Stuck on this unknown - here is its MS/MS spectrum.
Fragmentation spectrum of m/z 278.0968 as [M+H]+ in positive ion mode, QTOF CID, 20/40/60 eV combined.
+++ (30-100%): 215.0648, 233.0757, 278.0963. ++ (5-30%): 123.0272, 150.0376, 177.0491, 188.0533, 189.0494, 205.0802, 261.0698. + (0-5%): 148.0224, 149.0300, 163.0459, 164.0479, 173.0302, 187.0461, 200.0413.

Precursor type [M+H]+; M(neutral) = 278.0968 - 1.0073 = 277.0895 Da.
Tolerance 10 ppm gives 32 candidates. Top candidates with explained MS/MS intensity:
C8H18F2NO5P +1.7 ppm, 81%
C7H14F3N3O5 +3.5 ppm, 90%
C13H15N3O2S +3.7 ppm, 98%
C12H17ClFNO3 +5.1 ppm, 87%
C11H17FNO4P +5.8 ppm, 87%
Preferred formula C13H15N3O2S -- +3.7 ppm, RDBE 8, strongest fragment support.
Going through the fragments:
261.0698 C13H13N2O2S+, loss of ammonia (H3N)
233.0757 C12H13N2OS+, loss of formamide (or NH3 + CO) (CH3NO)
215.0648 C12H11N2S+, loss of CH5NO2
205.0802 C11H13N2S+, loss of C2H3NO2
200.0413 C11H8N2S+, loss of C2H8NO2
189.0494 C10H9N2S+, loss of C3H7NO2
188.0533 C11H10NS+, loss of C2H6N2O2
177.0491 C9H9N2S+, loss of C4H7NO2
150.0376 C8H8NS+, loss of C5H8N2O2
Which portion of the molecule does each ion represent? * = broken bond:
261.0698 *C(=O)C1CC(O)CN1c1nc2cccc(C)c2s1
233.0757 *C1CC(O)CN1c1nc2cccc(C)c2s1
215.0648 *C1CC(*)N(c2nc3cccc(C)c3s2)C1
177.0491 *CN(*)c1nc2cccc(C)c2s1
Top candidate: (2S,4R)-4-hydroxy-1-(7-methyl-1,3-benzothiazol-2-yl)pyrrolidine-2-carboxamide, C13H15N3O2S, SMILES Cc1cccc2nc(N3CC(O)CC3C(N)=O)sc12
